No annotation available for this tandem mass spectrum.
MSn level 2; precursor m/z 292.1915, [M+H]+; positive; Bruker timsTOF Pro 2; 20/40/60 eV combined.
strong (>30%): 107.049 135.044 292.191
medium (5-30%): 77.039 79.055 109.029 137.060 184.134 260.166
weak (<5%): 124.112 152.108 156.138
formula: C17H25NO3
smiles: COCCC1CCCCN(C(=O)c2ccoc2C2CC2)C1
